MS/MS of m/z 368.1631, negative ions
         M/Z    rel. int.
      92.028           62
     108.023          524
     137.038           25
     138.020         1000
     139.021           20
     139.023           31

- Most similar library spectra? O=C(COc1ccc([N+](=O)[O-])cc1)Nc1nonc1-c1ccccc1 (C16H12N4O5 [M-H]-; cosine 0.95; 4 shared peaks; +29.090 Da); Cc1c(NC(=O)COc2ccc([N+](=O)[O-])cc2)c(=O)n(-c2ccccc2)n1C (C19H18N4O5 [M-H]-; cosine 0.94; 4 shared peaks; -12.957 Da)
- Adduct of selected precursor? [M-H]-
- Formula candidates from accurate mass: C15H26F3N3O2S (+1.6 ppm), C13H29ClN5O3P (+2.0 ppm), C20H23N3O4 (+4.1 ppm), C15H29F2N3OS2 (-4.4 ppm), C22H24FNO3 (-9.9 ppm); 67 CHNOPSFCl formulas within 10 ppm
- Give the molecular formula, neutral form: C20H23N3O4
- Structure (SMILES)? O=C(COc1ccc([N+](=O)[O-])cc1)NC1CCCN(Cc2ccccc2)C1
- Instrument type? Bruker timsTOF Pro 2
- Energy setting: 60 eV
- CCS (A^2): 191.9
